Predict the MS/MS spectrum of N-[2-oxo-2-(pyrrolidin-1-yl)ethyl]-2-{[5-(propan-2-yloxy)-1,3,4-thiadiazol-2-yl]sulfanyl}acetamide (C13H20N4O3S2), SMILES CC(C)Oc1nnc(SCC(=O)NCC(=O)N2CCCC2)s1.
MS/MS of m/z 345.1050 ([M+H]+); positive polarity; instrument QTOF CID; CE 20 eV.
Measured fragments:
Intense, above 30% of base peak: 72.0810 [C4H10N+] 129.1025 [C6H13N2O+] 174.9635 [C4H3N2O2S2+] 303.0583 [C10H15N4O3S2+]
Moderate, 5-30%: 217.0111 [C7H9N2O2S2+] 231.9852 [C6H6N3O3S2+] 305.0544 345.1046 [C13H21N4O3S2+]
Faint, below 5%: 176.9591 203.9899 [C5H6N3O2S2+] 209.1026 274.0314 [C9H12N3O3S2+]
CCS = 180.7
